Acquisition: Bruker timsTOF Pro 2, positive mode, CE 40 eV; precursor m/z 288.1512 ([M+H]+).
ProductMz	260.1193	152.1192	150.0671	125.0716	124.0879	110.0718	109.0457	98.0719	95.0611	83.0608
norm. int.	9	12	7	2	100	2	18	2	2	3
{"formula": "C16H18FN3O", "groups": "amide, benzene ring, pyrazole, aryl fluoride", "smiles": "Cn1nc(C2CCC2)cc1NC(=O)Cc1cccc(F)c1"}
